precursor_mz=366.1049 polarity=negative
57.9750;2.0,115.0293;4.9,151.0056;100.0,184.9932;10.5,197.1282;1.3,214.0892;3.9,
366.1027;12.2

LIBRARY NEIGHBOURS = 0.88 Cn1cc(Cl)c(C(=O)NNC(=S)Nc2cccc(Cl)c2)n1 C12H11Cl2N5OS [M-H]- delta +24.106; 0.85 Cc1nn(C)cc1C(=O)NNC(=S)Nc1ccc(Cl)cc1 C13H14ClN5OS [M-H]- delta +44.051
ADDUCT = [M-H]-
FORMULA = C17H22ClN3O2S
GROUPS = amide; aniline nitrogen; thioether; benzene ring; aryl chloride
SMILES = CCCCCCNC(=O)CC1SC(Nc2ccc(Cl)cc2)=NC1=O
INSTRUMENT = Orbitrap ID-X
COLLISION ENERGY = NCE 20/30/60 merged
